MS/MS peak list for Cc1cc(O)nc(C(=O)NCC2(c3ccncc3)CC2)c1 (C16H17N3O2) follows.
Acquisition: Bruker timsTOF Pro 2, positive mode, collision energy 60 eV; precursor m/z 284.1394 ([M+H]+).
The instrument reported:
productMz:77.039 intensity:11 id:C6H5+; productMz:78.034 intensity:4 id:C5H4N+; productMz:80.050 intensity:15 id:C5H6N+; productMz:89.039 intensity:16 id:C7H5+; productMz:90.047 intensity:17 id:C7H6+; productMz:91.054 intensity:5; productMz:93.057 intensity:4 id:C6H7N+; productMz:103.055 intensity:25 id:C8H7+; productMz:104.050 intensity:54 id:C7H6N+; productMz:105.070 intensity:4; productMz:108.045 intensity:45 id:C6H6NO+; productMz:115.055 intensity:4 id:C9H7+; productMz:117.058 intensity:100 id:C8H7N+; productMz:128.050 intensity:4 id:C9H6N+; productMz:130.066 intensity:74 id:C9H8N+; productMz:132.082 intensity:21 id:C9H10N+
